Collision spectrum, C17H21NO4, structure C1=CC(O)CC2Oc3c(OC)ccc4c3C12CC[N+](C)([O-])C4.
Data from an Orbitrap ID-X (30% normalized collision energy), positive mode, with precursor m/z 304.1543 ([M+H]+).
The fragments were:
Mass | height
60.044 | 65
74.060 | 26
198.067 | 28
209.096 | 107
213.091 | 999
225.091 | 37
231.101 | 573
244.133 | 30
245.117 | 28
286.144 | 45
287.152 | 29
304.154 | 499
